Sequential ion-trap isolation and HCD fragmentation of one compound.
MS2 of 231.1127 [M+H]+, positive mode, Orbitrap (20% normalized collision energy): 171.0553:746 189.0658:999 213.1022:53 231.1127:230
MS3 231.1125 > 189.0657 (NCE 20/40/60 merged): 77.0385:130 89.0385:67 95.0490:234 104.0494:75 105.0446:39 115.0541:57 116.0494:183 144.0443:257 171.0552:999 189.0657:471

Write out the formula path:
C13H15N2O2+ -(C3H6)-> C10H9N2O2+
Formula: C13H14N2O2
Smiles: CC(C)n1ncc(C(=O)O)c1-c1ccccc1
